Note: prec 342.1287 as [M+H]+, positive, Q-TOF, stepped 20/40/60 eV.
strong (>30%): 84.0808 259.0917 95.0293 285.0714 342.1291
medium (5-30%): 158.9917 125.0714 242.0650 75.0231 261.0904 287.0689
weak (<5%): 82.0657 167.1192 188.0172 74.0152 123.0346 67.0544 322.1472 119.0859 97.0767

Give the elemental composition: C15H20FN3O3S
Name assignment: 3-(3-fluorobenzenesulfonamido)-N-(prop-2-en-1-yl)piperidine-1-carboxamide
Predicted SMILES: C=CCNC(=O)N1CCCC(NS(=O)(=O)c2cccc(F)c2)C1
